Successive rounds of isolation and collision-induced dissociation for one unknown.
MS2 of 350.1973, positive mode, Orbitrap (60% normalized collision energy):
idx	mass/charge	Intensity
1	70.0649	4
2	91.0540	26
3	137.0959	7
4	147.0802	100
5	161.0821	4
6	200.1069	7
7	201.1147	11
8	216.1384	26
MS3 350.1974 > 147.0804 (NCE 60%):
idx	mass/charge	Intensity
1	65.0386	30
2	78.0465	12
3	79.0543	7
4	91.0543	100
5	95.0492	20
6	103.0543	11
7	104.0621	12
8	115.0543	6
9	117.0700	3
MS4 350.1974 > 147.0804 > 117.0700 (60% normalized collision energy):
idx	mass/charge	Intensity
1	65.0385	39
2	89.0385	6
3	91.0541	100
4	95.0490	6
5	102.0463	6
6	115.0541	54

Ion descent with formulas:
C20H24N5O+ -(C10H13N5)-> C10H11O+ -(CH2O)-> C9H9+
1. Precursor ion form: [M+H]+
2. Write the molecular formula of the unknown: C20H23N5O
3. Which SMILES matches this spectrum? CC(C)c1ccc(C(=O)N2CCN(c3cccc4nncn34)CC2)cc1
